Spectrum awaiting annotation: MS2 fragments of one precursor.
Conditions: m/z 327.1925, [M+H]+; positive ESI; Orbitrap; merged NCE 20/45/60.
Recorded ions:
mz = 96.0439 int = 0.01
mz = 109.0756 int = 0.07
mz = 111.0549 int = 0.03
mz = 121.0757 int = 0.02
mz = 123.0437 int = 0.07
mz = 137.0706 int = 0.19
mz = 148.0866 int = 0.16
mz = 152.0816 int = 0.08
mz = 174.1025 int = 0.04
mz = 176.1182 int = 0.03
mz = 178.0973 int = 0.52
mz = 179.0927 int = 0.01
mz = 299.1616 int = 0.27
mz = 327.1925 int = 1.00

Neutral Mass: 326.1855
Fragments: 299.1616 C15H19N6O+; 178.0973 C9H12N3O+; 137.0706 C7H9N2O+
Formula: C17H22N6O
Name: 4-cyclobutyl-6-[4-(6-methoxypyrimidin-4-yl)piperazin-1-yl]pyrimidine
Smiles: COc1cc(N2CCN(c3cc(C4CCC4)ncn3)CC2)ncn1
